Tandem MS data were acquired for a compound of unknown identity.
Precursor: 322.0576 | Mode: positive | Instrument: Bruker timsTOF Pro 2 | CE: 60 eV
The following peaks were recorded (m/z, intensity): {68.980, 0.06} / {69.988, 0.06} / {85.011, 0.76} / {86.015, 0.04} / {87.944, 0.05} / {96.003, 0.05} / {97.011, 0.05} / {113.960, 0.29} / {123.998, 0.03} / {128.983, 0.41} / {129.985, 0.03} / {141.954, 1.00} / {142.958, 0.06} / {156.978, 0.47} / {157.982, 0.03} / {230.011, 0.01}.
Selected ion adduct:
[M+H]+
Based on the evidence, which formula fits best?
C15H15NO3S2
Enter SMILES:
CSc1ccsc1C(=O)Nc1ccc(CCC(=O)O)cc1
